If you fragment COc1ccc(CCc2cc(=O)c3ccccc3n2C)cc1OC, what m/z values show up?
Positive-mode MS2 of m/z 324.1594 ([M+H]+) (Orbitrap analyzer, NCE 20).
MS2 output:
mz:149.0596 ab:93 C9H9O2+, mz:151.0752 ab:67 C9H11O2+, mz:159.0803 ab:23, mz:166.0861 ab:41, mz:199.0753 ab:27, mz:324.1588 ab:1000 C20H22NO3+
